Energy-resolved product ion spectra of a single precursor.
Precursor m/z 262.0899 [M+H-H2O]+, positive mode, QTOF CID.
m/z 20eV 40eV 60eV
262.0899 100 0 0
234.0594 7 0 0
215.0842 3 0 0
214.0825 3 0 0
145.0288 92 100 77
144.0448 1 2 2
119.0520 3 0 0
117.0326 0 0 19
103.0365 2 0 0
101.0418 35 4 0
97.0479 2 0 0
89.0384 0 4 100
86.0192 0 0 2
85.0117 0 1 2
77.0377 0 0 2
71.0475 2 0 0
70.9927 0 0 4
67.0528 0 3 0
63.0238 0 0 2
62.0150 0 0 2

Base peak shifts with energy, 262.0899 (C14H16NO2S+) first, then 89.0384 (C7H5+) at the top of the ramp.
Q: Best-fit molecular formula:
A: C14H17NO3S
Q: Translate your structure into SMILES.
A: CSCC(CCO)NC(=O)c1coc2ccccc12
